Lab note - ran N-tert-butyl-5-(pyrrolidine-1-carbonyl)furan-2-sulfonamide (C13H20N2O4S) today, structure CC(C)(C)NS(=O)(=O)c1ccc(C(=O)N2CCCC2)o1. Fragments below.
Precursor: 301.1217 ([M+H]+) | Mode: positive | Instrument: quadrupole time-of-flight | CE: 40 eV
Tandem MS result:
#1 mz:70.066 int:63 "C4H8N+"
#2 mz:80.050 int:22 "C5H6N+"
#3 mz:95.013 int:77 "C5H3O2+"
#4 mz:98.024 int:22
#5 mz:98.061 int:194 "C5H8NO+"
#6 mz:108.081 int:999 "C7H10N+"
#7 mz:110.024 int:268 "C5H4NO2+"
#8 mz:111.009 int:85
#9 mz:124.077 int:82 "C7H10NO+"
#10 mz:136.077 int:53 "C8H10NO+"
#11 mz:152.072 int:299 "C8H10NO2+"
#12 mz:173.987 int:532 "C5H4NO4S+"
#13 mz:180.066 int:72
#14 mz:228.034 int:540 "C9H10NO4S+"
#15 mz:245.060 int:250 "C9H13N2O4S+"
#16 mz:246.043 int:34
CCS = 172.4
